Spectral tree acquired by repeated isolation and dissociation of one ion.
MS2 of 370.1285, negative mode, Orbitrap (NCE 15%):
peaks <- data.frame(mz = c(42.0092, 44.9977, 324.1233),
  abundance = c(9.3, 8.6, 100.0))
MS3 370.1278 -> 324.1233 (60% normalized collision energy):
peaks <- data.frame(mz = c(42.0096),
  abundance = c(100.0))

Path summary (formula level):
C15H21ClN5O4- -(CH2O2)-> C14H19ClN5O2-
Ion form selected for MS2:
[M+HCOO]-
What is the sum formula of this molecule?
C14H20ClN5O2
SMILES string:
c1(OC)cc(CNc2nnnn2CCCC)cc(Cl)c1OC
